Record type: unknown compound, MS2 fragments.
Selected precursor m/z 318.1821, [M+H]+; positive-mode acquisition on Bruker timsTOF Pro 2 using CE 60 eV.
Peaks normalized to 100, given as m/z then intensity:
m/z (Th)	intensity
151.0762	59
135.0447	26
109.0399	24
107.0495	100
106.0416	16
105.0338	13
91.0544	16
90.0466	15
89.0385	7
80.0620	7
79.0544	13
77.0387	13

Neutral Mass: 317.1739
Diagnostic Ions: 107.0495 = hydroxybenzyl; 91.0544 = benzyl/tropylium; 77.0387 = phenyl
Formula: C17H23N3O3
Smiles: CCn1nc(C)cc1C(=O)N(C)Cc1ccc(OC)c(OC)c1
